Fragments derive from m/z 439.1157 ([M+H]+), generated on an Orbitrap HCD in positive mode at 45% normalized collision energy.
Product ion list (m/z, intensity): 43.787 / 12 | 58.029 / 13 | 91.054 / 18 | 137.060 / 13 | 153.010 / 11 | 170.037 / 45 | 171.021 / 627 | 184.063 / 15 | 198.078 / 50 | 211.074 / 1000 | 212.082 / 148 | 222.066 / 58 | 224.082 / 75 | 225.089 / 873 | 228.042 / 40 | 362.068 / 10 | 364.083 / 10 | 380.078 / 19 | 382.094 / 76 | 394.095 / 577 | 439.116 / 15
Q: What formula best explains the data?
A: C22H19ClN4O4
Q: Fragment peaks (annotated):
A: 394.095 C21H17ClN3O3+; 382.094 C20H17ClN3O3+; 228.042 C10H11ClNO3+; 224.082 C13H10N3O+; 222.066 C13H8N3O+; 212.082 C12H10N3O+; 171.021 C8H8ClO2+; 170.037 C8H9ClNO+
Q: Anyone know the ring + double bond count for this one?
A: 15
Q: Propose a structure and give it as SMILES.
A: C(Oc1c(Cl)cc(CNc2cccc(-c3nc4ncccc4o3)c2)cc1OC)C(N)=O
